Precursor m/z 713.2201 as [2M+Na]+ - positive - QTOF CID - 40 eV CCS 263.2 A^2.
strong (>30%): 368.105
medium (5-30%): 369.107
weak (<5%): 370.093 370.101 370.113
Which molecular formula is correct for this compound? C17H19N3O3S.
